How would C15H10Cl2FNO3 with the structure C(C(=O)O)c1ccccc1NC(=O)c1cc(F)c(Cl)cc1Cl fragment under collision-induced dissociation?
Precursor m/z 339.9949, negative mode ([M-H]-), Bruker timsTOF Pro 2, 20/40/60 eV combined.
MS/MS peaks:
| m/z | rel. int. |
|---|---|
| 132.0456 | 6 |
| 162.9523 | 100 |
| 296.0058 | 53 |
Ion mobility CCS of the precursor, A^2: 172.8
